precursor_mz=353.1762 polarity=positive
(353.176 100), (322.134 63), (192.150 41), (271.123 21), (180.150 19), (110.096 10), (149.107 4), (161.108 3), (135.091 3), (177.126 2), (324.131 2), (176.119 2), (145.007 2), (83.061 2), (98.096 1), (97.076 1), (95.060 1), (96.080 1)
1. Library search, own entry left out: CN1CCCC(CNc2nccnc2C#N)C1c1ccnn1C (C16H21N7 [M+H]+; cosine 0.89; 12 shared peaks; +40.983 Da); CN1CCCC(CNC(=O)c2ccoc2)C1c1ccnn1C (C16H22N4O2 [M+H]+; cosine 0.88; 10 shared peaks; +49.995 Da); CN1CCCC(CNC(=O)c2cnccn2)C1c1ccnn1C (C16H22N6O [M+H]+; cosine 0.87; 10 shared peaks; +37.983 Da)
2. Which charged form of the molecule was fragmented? [M+H]+
3. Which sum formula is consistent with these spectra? C15H24N6O2S
4. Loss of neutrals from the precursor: CH5N (methylamine) to 322.134
5. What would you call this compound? 1-methyl-N-{[(2R,3S)-1-methyl-2-(1-methyl-1H-pyrazol-5-yl)piperidin-3-yl]methyl}-1H-pyrazole-4-sulfonamide
6. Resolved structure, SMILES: CN1CCCC(CNS(=O)(=O)c2cnn(C)c2)C1c1ccnn1C
7. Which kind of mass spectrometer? Bruker timsTOF Pro 2
8. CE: 20 eV
9. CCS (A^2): 182.4
